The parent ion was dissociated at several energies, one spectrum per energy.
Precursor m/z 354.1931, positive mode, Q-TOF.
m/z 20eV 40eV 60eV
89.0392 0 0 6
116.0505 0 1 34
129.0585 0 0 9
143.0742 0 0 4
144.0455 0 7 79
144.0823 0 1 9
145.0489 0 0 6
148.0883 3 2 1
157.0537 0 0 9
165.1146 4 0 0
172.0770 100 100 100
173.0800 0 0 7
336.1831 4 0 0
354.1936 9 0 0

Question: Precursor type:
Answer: [M+H]+
Question: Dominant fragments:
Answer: 172.0770 C11H10NO+, 144.0455 C9H6NO+, 116.0505 C8H6N+
Question: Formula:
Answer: C19H23N5O2
Question: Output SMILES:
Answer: CCn1cc(C(=O)NCC2CC(c3nnc[nH]3)CC2O)c2ccccc21
